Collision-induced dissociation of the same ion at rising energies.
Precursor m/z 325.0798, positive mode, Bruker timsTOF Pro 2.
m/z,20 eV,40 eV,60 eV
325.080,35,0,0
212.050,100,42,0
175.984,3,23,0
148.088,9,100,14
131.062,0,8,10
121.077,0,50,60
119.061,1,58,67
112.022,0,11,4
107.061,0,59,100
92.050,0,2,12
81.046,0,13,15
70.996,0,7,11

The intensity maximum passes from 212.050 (C8H10N3O2S+) at low energy to 107.061 (C6H7N2+) at high energy.
Adduct: [M+H]+
Formula: C13H16N4O2S2
Smiles: Cc1nc(C)c(S(=O)(=O)N2CCC(c3ncccn3)C2)s1
Name: 2-{1-[(2,4-dimethyl-1,3-thiazol-5-yl)sulfonyl]pyrrolidin-3-yl}pyrimidine
